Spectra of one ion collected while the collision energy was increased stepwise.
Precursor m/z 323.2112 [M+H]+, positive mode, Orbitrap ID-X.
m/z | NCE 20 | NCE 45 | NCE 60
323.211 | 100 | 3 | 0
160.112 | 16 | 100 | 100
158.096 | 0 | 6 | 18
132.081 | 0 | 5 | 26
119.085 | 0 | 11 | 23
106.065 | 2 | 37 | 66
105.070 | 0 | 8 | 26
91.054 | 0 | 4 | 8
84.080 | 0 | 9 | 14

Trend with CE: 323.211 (C21H27N2O+) dominant early, 160.112 (C11H14N+) dominant late.
{"fragments": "160.112 C11H14N+; 158.096 C11H12N+; 132.081 C9H10N+; 119.085 C9H11+; 106.065 C7H8N+; 105.070 C8H9+; 84.080 C5H10N+", "formula": "C21H26N2O", "smiles": "C(CC(=O)NCC1CCCN1c1ccccc1)c1ccccc1C"}
